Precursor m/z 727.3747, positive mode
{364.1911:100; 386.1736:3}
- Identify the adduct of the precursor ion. [2M+H]+
- What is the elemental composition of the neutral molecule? C23H25NO3
- Compute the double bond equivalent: 12
- Instrument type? Bruker timsTOF Pro 2
- Energy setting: 20 eV
- Collision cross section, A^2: 264.1
